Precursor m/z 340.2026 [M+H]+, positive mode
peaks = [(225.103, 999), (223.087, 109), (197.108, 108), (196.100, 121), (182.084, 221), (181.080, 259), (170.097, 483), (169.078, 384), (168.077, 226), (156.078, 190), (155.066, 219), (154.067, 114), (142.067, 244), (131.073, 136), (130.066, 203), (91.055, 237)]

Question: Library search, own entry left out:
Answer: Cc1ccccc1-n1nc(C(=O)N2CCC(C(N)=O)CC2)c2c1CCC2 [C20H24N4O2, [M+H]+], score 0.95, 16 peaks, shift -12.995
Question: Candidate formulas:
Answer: C20H25N3O2 (+1.9 ppm), C10H23F2N9O2 (+3.1 ppm), C14H30ClN3O4 (+8.4 ppm); 29 CHNOPSFCl formulas within 10 ppm
Question: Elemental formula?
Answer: C20H25N3O2
Question: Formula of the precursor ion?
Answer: C20H26N3O2+
Question: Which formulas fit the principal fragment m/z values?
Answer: 225.103 C14H13N2O+, 196.100 C13H12N2+, 182.084 C12H10N2+, 169.078 C11H9N2+, 91.055 C7H7+
Question: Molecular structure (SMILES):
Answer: Cc1ccccc1-n1nc(C(=O)NC2CCCCC2O)c2c1CCC2
Question: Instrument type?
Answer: Bruker timsTOF Pro 2
Question: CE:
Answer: 60 eV
Question: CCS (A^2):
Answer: 188.6
